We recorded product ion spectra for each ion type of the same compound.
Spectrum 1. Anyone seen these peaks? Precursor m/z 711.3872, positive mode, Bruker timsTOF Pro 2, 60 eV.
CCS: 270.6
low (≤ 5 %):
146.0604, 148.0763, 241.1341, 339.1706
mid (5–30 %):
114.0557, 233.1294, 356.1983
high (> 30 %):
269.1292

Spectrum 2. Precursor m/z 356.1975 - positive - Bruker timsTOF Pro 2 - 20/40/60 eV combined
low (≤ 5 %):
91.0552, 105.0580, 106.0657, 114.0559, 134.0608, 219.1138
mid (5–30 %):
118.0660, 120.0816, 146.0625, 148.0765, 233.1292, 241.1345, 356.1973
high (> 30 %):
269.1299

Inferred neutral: 355.1900 from 711.3872 as [2M+H]+; 355.1902 from 356.1975 as [M+H]+
Suggest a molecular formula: C20H25N3O3
Peak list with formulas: from the [2M+H]+ precursor, 356.1983 C20H26N3O3+; 269.1292 C16H17N2O2+; 241.1341 C15H17N2O+; 233.1294 C13H17N2O2+; 114.0557 C5H8NO2+
Translate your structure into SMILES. Cc1c(NCc2noc3c2CCCC3)cccc1C(=O)N1CCOCC1
What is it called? 2-methyl-3-(morpholine-4-carbonyl)-N-[(4,5,6,7-tetrahydro-1,2-benzoxazol-3-yl)methyl]aniline
